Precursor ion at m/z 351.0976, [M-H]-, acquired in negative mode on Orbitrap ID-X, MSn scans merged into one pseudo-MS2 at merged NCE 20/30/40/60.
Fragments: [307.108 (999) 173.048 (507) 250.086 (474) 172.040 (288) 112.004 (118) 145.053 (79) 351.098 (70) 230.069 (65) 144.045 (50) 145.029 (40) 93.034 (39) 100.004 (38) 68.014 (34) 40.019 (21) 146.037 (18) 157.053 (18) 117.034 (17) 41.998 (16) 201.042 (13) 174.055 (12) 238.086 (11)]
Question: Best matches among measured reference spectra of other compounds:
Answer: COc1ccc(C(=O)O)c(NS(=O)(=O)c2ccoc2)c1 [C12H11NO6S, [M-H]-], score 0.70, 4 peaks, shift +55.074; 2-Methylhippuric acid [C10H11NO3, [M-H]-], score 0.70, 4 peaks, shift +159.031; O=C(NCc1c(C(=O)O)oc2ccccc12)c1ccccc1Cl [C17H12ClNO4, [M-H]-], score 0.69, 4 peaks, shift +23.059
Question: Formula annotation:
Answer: C19H16N2O5
Question: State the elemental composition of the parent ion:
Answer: C19H15N2O5-
Question: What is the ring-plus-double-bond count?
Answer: 13
Question: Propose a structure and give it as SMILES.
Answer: Cc1nc(C(=O)NCC(=O)O)c(O)c2ccc(Oc3ccccc3)cc12
Question: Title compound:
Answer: Roxadustat
